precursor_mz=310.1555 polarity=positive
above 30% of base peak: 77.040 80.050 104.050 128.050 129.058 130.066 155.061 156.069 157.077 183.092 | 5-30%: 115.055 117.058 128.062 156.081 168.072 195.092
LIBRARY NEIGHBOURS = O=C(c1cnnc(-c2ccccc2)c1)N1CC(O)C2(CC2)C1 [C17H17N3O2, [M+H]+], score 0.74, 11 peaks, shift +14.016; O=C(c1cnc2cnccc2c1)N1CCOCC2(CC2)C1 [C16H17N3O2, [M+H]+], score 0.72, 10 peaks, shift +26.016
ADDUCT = [M+H]+
CANDIDATE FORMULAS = C11H19N9S (-0.6 ppm), C18H19N3O2 (+1.6 ppm), C12H24ClN3O4 (+8.7 ppm); 26 CHNOPSFCl formulas within 10 ppm
FORMULA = C18H19N3O2
PRECURSOR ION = C18H20N3O2+
NAME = 4-(6-phenylpyridazine-4-carbonyl)-8-oxa-4-azaspiro[2.6]nonane
SMILES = O=C(c1cnnc(-c2ccccc2)c1)N1CCCOCC12CC2
INSTRUMENT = Bruker timsTOF Pro 2
COLLISION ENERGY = 60 eV
CCS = 173.5
